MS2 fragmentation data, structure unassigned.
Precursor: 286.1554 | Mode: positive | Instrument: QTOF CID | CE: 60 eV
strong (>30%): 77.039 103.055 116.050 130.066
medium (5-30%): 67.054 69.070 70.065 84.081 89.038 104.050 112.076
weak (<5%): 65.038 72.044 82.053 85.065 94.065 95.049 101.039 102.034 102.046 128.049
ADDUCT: [M+H]+
NEUTRAL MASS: 285.1477
PRECURSOR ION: C16H20N3O2+
FRAGMENTS: 130.066 C9H8N+, 116.050 C8H6N+, 112.076 C6H10NO+, 103.055 C8H7+, 77.039 C6H5+
DIAGNOSTIC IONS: 84.081 = tetrahydropyridinium (piperidine type); 77.039 = phenyl
FORMULA: C16H19N3O2
RDBE: 9
GROUPS: amide; lactam; nitrile; benzene ring
SMILES: CC1NC(=O)CCC1NC(=O)CCc1ccc(C#N)cc1
